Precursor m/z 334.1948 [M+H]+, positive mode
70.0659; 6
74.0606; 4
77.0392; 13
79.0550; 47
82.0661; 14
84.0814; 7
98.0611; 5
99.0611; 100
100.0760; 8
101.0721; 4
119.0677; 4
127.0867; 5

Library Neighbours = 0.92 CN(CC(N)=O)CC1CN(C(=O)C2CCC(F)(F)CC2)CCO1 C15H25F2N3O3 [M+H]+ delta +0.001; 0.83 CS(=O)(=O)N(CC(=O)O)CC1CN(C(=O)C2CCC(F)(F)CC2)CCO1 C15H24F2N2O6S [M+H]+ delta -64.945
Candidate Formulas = C15H25F2N3O3 (+3.4 ppm), C18H24FN3O2 (+6.8 ppm), C8H22F3N9O2 (+8.0 ppm), C12H27ClF3N5 (-9.6 ppm), C15H31N3OS2 (-10.0 ppm); 28 CHNOPSFCl formulas within 10 ppm
Formula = C15H25F2N3O3
Precursor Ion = C15H26F2N3O3+
Fragments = 127.0867 C6H11N2O+; 101.0721 C4H9N2O+; 100.0760 C5H10NO+; 99.0611 C6H8F+; 98.0611 C5H8NO+; 84.0814 C5H10N+; 82.0661 C5H8N+; 70.0659 C4H8N+
Rdbe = 4
Smiles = CN(CC(N)=O)CC1CN(C(=O)C2CCCC(F)(F)C2)CCO1
Instrument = Bruker timsTOF Pro 2
Collision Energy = 60 eV
Ccs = 177.6
